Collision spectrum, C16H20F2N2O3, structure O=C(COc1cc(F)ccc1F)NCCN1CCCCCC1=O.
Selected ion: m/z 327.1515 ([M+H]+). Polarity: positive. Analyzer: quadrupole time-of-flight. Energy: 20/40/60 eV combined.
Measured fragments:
mass, Abund, assignment
140.1080, 1000, C8H14NO+
327.1519, 306, C16H21F2N2O3+
139.1239, 176, C8H15N2+
85.0525, 92, C4H7NO+
214.0678, 63, C10H10F2NO2+
112.1128, 40, C7H14N+
98.0609, 28, C5H8NO+
309.1404, 27, C16H19F2N2O2+
